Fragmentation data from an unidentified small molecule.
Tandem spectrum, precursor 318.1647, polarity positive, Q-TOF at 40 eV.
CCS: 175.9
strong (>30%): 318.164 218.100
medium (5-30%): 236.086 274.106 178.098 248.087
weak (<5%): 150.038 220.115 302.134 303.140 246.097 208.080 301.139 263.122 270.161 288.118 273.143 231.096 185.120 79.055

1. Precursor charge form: [M+H]+
2. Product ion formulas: 302.134 C16H20N3OS+; 248.087 C12H14N3OS+; 236.086 C11H14N3OS+; 150.038 C8H8NS+
3. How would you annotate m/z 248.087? C12H14N3OS+
4. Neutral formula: C17H23N3OS
5. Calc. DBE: 8
6. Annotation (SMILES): CCc1n[nH]c(=O)c(-c2nc(C3CCCCC3)cs2)c1CC
7. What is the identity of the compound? 4-(4-cyclohexyl-1,3-thiazol-2-yl)-5,6-diethyl-2,3-dihydropyridazin-3-one
